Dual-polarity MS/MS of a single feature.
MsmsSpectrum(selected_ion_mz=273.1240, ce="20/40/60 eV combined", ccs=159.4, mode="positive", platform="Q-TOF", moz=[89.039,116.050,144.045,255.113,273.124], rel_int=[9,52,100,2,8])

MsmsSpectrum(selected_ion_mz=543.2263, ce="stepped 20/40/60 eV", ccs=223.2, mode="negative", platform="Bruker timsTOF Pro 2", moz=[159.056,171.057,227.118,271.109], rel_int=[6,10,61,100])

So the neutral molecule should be 272.1167 from 273.1240 as [M+H]+; 272.1168 from 543.2263 as [2M-H]-.
Q: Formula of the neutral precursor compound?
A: C15H16N2O3
Q: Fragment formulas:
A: from the [2M-H]- precursor, 271.109 C15H15N2O3-, 227.118 C14H15N2O-, 171.057 C10H7N2O-, 159.056 C9H7N2O-
Q: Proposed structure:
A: O=C(O)C1CCCN(C(=O)c2ccc3[nH]ccc3c2)C1
